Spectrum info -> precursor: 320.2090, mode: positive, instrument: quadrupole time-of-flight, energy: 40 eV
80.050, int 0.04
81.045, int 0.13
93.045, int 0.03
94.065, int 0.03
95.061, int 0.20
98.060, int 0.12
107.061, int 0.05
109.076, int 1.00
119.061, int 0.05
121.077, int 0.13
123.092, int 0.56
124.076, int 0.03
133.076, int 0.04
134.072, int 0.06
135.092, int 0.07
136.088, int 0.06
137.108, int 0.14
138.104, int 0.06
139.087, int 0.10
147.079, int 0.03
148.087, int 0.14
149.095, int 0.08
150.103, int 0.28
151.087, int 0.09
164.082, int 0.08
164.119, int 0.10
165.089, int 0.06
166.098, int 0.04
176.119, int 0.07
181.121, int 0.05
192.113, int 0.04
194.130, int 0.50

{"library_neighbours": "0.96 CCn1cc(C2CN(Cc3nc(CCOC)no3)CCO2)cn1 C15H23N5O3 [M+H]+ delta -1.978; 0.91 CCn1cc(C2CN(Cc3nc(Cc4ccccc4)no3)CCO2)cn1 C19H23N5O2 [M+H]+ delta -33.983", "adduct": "[M+H]+", "formula": "C16H25N5O2", "smiles": "CCn1cc(C2CN(Cc3nc(CC(C)C)no3)CCO2)cn1"}
